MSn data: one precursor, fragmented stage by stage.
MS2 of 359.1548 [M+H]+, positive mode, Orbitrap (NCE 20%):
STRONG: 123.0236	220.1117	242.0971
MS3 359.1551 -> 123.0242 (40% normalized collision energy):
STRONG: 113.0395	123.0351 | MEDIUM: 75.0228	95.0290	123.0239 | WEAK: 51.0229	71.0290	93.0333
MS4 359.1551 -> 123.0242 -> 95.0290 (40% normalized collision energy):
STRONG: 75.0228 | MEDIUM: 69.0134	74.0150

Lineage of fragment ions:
C23H20FN2O+ -(C16H16N2)-> C7H4FO+ -(CO)-> C6H4F+
Question: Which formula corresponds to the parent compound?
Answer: C23H19FN2O
Question: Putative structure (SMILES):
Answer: O=C(NCC(c1ccccc1)c1c[nH]c2ccccc12)c1ccc(F)cc1
